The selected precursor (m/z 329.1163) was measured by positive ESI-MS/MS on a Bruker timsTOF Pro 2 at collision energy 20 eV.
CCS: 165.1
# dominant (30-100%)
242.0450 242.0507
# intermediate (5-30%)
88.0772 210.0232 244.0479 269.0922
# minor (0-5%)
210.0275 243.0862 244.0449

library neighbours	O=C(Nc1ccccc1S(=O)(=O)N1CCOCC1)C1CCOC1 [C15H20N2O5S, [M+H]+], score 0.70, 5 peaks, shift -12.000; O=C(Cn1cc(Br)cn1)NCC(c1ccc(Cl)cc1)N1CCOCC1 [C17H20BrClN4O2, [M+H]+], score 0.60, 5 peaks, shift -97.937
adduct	[M+H]+
candidate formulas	C14H20N2O5S (-0.8 ppm), C14H26ClFOS2 (-2.3 ppm), C16H21ClO5 (+3.9 ppm), C13H21N4O2PS (-9.9 ppm); 69 CHNOPSFCl formulas within 10 ppm
formula	C14H20N2O5S
smiles	COC(C)C(=O)Nc1ccccc1S(=O)(=O)N1CCOCC1
